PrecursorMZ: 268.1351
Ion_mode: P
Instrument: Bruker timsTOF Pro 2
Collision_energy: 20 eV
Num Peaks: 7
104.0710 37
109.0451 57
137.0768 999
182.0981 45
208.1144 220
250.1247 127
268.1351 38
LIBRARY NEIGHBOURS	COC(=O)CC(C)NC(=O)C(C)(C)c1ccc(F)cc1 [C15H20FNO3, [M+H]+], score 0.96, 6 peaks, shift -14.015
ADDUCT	[M+H]+
NEUTRAL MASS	267.1271
FORMULA	C14H18FNO3
FRAGMENTS	250.1247 C14H17FNO2+, 208.1144 C12H15FNO+, 137.0768 C9H10F+
RDBE	6
GROUPS	carboxylic acid; amide; benzene ring; aryl fluoride
SMILES	CC(CC(=O)O)NC(=O)C(C)(C)c1cccc(F)c1
